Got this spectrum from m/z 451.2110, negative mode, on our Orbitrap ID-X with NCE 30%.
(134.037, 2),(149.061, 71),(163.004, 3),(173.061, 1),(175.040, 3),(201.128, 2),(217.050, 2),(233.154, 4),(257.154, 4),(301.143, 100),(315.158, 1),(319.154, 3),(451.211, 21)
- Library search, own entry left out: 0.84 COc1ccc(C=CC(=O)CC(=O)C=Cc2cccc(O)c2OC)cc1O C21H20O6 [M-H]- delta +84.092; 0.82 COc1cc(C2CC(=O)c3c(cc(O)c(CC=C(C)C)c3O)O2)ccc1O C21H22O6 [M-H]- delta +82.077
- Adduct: [M-H]-
- Best-fit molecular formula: C27H32O6
- Fragment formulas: 301.143 C18H21O4-, 257.154 C17H21O2-, 233.154 C15H21O2-, 175.040 C10H7O3-, 149.061 C9H9O2-
- Which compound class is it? Phenylpropanoids and polyketides > Flavonoids > Flavans
- Which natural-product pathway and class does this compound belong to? Shikimates and Phenylpropanoids > Flavonoids > Flavanones
- Predicted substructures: ketone, phenol, methoxy, benzene ring, prenyl
- Write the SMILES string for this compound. C=C(C)C(CC=C(C)C)Cc1c(O)cc(OC)c2c1OC(c1ccc(O)cc1OC)CC2=O
- Annotated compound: (2S)-2'-methoxykurarinone
